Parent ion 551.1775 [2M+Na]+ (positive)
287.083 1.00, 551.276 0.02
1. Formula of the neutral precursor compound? C13H16N2O2S
2. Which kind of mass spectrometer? Bruker timsTOF Pro 2
3. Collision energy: 20 eV
4. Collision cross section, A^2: 226.6
